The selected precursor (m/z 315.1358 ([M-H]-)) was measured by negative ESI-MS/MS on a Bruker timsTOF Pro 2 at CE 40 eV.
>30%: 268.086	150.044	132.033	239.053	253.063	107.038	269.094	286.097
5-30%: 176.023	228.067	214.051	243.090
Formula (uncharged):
C17H20N2O4
Deduced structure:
CCCc1occc1C(=O)Nc1ccc(OCC)cc1C(N)=O
